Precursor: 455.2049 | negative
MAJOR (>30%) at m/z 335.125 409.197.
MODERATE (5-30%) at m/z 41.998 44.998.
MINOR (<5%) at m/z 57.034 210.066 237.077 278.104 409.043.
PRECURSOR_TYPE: [M+HCOO]-. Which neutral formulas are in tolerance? C21H26N6O3 (+0.1 ppm), C29H30S (-0.3 ppm), C16H29F3N6OS (-2.1 ppm), C16H26F4N6O2 (+3.3 ppm); 44 CHNOPSFCl formulas within 5 ppm. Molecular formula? C21H26N6O3. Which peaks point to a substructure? 41.998 = cyanate. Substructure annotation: amide; carbamate; benzene ring; imidazole. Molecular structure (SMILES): CN(CCNc1ccc2ncc(-c3ccc(C(N)=O)cc3)n2n1)C(=O)OC(C)(C)C. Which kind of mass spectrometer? Orbitrap ID-X. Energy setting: merged NCE 15/20/60.
